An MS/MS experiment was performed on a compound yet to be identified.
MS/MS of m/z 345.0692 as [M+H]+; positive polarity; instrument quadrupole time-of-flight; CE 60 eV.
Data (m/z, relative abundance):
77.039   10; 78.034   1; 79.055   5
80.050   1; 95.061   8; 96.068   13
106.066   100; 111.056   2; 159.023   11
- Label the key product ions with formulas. 159.023 C5H7N2O2S+, 106.066 C7H8N+, 96.068 C5H8N2+, 95.061 C5H7N2+, 79.055 C6H7+, 77.039 C6H5+
- Fragment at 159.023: C5H7N2O2S+
- Single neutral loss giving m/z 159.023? C7H10N2O2S
- Which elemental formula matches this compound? C12H16N4O4S2
- SMILES: Cc1n[nH]c(C)c1S(=O)(=O)Nc1ccc(CS(N)(=O)=O)cc1
